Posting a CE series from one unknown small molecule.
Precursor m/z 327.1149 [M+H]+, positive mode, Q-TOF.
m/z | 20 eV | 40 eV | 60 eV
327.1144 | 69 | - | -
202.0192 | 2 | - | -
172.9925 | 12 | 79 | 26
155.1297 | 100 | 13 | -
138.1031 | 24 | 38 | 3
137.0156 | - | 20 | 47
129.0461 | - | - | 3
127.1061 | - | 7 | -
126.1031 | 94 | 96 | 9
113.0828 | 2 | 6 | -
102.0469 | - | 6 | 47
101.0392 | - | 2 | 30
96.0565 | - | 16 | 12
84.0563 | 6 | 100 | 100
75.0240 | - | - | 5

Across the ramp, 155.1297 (C7H15N4+) is the base peak at the low end and 84.0563 (C3H6N3+) at the high end.
Fragment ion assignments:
172.9925 C8H7Cl2+, 155.1297 C7H15N4+, 138.1031 C7H12N3+, 137.0156 C8H6Cl+, 126.1031 C6H12N3+, 102.0469 C8H6+, 101.0392 C8H5+, 96.0565 C4H6N3+
What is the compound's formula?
C15H20Cl2N4
Connectivity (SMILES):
CCCn1c(C)nnc1CNC(C)c1ccc(Cl)cc1Cl
